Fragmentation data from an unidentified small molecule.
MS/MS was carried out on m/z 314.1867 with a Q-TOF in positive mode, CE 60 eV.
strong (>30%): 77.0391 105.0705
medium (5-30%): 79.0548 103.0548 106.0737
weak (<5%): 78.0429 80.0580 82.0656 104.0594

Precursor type [M+H]+; M(neutral) = 314.1867 - 1.0073 = 313.1794 Da.
How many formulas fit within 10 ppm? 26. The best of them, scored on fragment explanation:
C18H23N3O2 +1.3 ppm, 99%
C15H24FN3O3 -2.4 ppm, 99%
C11H20FN9O +6.2 ppm, 97%
C15H27N3O2S -9.5 ppm, 99%
C14H19N9 +9.8 ppm, 94%
Rather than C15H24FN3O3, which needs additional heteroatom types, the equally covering C18H23N3O2 is selected (+1.3 ppm, RDBE 9).
What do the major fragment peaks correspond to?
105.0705 C8H9+, loss of C10H15N3O2
103.0548 C8H7+, loss of C10H17N3O2
79.0548 C6H7+, loss of C12H17N3O2
77.0391 C6H5+, loss of C12H19N3O2; phenyl
Fragment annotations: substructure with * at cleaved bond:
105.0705 *Cc1ccccc1C
103.0548 *Cc1ccccc1C
79.0548 *c1ccccc1*
77.0391 *c1ccccc1*
Correct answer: Cc1ccccc1CN1CCC(NC(=O)c2ncoc2C)CC1 with formula C18H23N3O2
